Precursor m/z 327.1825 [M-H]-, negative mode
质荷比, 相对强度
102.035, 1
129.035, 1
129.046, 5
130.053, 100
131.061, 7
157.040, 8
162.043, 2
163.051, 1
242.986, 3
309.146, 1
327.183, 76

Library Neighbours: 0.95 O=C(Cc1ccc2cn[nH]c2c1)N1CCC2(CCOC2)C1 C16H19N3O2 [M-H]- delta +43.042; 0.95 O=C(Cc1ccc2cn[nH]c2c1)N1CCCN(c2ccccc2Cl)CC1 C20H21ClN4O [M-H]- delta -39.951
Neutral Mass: 328.1899
Formula: C18H24N4O2
Rdbe: 9
Smiles: CCN1CCC2OCCN(C(=O)Cc3ccc4cn[nH]c4c3)C2C1
Instrument: Orbitrap ID-X, MSn scans merged into one pseudo-MS2
Collision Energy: stepped or merged NCE 20/40/60
